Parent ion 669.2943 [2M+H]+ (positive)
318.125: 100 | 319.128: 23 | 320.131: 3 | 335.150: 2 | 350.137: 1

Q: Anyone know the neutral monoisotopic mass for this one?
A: 334.1430
Q: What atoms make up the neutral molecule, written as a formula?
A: C19H18N4O2
Q: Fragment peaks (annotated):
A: 318.125 C19H16N3O2+
Q: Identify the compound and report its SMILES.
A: Cc1ccc(C(N)=O)cc1NC1CCN(c2ccc(C#N)cc2)C1=O
Q: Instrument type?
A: Bruker timsTOF Pro 2
Q: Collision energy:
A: 40 eV
Q: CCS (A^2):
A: 254.6
